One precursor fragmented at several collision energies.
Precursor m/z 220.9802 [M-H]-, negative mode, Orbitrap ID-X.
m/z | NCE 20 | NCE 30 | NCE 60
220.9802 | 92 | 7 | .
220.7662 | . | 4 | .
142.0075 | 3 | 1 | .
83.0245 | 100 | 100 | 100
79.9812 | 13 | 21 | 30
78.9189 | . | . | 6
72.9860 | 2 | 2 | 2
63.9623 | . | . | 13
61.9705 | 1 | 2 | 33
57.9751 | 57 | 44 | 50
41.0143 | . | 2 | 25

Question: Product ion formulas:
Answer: 79.9812 H2NO2S-; 63.9623 O2S-; 61.9705 NOS-
Question: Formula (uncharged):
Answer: C4H6N4O3S2
Question: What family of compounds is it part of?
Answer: Organoheterocyclic compounds > Azoles > Thiadiazoles
Question: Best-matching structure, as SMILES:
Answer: C(C)(=O)Nc1nnc(S(N)(=O)=O)s1
Question: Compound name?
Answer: acetazolamide
